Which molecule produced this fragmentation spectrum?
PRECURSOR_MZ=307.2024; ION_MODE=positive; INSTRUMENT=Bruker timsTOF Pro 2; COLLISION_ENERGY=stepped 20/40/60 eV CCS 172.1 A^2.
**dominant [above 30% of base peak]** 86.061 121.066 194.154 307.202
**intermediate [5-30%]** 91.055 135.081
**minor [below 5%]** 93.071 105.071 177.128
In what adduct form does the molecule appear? [M+H]+
Composition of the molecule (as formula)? C17H26N2O3
Propose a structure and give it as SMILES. COc1ccccc1CC(C)(C)CNC(=O)C1COCCN1
